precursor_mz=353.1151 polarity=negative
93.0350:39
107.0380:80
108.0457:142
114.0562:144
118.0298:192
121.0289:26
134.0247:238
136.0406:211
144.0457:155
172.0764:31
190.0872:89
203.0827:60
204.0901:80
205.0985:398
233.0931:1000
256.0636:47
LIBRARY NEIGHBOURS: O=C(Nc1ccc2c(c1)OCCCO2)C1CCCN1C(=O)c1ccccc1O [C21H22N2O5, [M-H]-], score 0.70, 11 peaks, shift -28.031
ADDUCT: [M-H]-
NEUTRAL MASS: 354.1216
FORMULA: C19H18N2O5
PRECURSOR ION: C19H17N2O5-
FRAGMENTS: 233.0931 C12H13N2O3-, 205.0985 C11H13N2O2-, 136.0406 C7H6NO2-, 134.0247 C7H4NO2-, 118.0298 C7H4NO-
RDBE: 12
NAME: N-(1,3-dioxaindan-5-yl)-1-(2-hydroxybenzoyl)pyrrolidine-2-carboxamide
SMILES: O=C(Nc1ccc2c(c1)OCO2)C1CCCN1C(=O)c1ccccc1O
INSTRUMENT: Bruker timsTOF Pro 2
COLLISION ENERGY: 40 eV
CCS: 184.5
